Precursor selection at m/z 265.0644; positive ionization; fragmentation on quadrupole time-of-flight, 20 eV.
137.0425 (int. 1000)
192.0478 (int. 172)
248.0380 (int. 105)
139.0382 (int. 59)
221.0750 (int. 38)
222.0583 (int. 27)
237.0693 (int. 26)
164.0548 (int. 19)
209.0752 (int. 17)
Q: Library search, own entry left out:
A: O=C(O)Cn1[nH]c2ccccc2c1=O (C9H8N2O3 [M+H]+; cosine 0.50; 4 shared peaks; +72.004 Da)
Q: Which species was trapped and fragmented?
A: [M+H-NH3]+
Q: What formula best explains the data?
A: C12H15N3O3S
Q: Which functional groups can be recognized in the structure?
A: amide, thiophene
Q: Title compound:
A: 2-[(4,5,6,7-tetrahydro-1-benzothiophen-4-yl)formamido]propanediamide
Q: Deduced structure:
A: NC(=O)C(NC(=O)C1CCCc2sccc21)C(N)=O
